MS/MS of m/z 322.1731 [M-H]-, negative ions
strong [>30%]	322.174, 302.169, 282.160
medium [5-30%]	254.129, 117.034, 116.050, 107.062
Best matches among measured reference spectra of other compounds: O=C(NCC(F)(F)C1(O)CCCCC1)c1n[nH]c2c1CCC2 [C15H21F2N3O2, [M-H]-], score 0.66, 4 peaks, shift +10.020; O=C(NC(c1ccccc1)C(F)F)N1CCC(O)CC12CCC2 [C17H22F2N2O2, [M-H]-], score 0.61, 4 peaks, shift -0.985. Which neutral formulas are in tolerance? C7H21F4N9O (-0.4 ppm), C17H23F2N3O (-1.7 ppm), C13H30N3O2PS (+2.3 ppm), C12H29N5OS2 (-3.0 ppm), C17H26FN3S (-8.6 ppm); 23 CHNOPSFCl formulas within 10 ppm. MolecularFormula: C17H23F2N3O. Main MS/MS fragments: 302.169 C17H21FN3O-, 282.160 C17H20N3O-, 117.034 C8H5O-. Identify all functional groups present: tertiary amine, urea, benzene ring, piperazine. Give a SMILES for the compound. O=C(NC(c1ccccc1)C(F)F)N1CCN(C2CCC2)CC1. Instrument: Bruker timsTOF Pro 2. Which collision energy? stepped 20/40/60 eV. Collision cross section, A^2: 182.2.
